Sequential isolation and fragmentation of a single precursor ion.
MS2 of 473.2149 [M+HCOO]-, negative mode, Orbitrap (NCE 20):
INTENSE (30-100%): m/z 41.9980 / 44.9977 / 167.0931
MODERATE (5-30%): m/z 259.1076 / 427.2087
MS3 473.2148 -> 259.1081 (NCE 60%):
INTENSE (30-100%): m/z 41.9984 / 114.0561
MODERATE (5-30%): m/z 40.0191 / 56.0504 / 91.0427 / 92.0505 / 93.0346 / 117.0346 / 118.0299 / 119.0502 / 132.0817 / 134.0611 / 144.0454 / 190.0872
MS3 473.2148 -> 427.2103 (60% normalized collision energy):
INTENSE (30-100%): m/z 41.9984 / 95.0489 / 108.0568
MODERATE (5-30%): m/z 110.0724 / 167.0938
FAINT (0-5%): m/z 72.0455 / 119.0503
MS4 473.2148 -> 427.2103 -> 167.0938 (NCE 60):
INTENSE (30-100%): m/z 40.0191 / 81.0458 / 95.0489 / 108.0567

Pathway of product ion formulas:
C22H29N6O6- -(C8H14N4O3)-> C14H15N2O3-
C22H29N6O6- -(CH2O2)-> C21H27N6O4- -(C14H16N2O3)-> C7H11N4O-
formula	C21H28N6O4
smiles	CNC(=O)Cn1nc(NC(=O)NC(C)c2ccc(OCC(=O)NC3CC3)cc2)cc1C
